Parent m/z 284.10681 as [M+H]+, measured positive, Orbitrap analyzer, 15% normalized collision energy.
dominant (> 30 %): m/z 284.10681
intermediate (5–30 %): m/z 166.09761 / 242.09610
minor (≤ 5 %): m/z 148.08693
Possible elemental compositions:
C12H15ClFN5 (-1.7 ppm), C12H17N3O3S (+1.7 ppm), C10H19FNO5P (+3.7 ppm), C7H18ClN7OS (+4.7 ppm); 17 CHNOPSFCl formulas within 5 ppm
Formula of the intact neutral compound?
C12H17N3O3S
What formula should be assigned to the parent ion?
C12H18N3O3S+
rdbe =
6
Best-matching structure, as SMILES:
CC(=O)Nc1cc(C2CC2)nn1C1CCS(=O)(=O)C1
